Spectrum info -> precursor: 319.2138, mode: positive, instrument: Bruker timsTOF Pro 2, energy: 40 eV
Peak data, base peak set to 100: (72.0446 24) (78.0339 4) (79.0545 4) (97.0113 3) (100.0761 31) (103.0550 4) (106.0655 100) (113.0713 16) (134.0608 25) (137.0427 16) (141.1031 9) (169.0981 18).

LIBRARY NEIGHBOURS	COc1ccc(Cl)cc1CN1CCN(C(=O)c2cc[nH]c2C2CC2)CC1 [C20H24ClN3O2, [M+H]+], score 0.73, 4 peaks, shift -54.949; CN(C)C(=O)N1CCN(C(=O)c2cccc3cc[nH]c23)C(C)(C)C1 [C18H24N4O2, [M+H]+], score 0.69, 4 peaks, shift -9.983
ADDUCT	[M+H]+
FORMULA	C17H26N4O2
GROUPS	amide; urea; pyridine; piperazine
SMILES	CCN(CC)C(=O)N1CCN(C(=O)C(C)c2cccnc2)CC1
